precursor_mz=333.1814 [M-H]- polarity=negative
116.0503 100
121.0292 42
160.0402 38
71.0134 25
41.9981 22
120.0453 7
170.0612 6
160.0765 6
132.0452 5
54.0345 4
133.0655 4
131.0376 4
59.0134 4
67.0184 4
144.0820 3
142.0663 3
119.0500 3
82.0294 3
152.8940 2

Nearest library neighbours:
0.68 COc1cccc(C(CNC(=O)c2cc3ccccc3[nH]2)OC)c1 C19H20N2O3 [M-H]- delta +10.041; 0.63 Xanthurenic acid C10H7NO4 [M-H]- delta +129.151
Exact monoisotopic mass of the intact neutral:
334.1893
Write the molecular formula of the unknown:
C18H26N2O4
Top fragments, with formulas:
170.0612 C11H8NO-, 160.0765 C10H10NO-, 160.0402 C9H6NO2-, 132.0452 C8H6NO-, 120.0453 C7H6NO-, 116.0503 C8H6N-, 71.0134 C3H3O2-, 41.9981 CNO-
Which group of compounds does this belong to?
Carboxylic acids and derivatives / Amino acids, peptides, and analogues
Name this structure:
proglumide
Compound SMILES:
CCCN(CCC)C(=O)C(CCC(=O)O)NC(=O)c1ccccc1
Instrument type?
Orbitrap ID-X
Collision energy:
NCE 60
